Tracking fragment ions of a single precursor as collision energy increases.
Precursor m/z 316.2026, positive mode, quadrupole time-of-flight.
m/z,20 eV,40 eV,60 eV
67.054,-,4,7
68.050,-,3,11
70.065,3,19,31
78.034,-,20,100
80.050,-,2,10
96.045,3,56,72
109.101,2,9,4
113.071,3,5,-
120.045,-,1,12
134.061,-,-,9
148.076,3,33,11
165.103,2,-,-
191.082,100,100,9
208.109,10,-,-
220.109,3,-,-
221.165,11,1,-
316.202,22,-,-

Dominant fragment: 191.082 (C10H11N2O2+) at low energy, 78.034 (C5H4N+) at high energy.
- Precursor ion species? [M+H]+
- Major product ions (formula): 221.165 C13H21N2O+; 208.109 C10H14N3O2+; 191.082 C10H11N2O2+; 148.076 C9H10NO+; 120.045 C7H6NO+; 96.045 C5H6NO+; 80.050 C5H6N+; 78.034 C5H4N+
- Composition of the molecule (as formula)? C18H25N3O2
- Resolved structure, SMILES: O=C(NC1CC12CCCCC2)N1CCC(Oc2ccccn2)C1
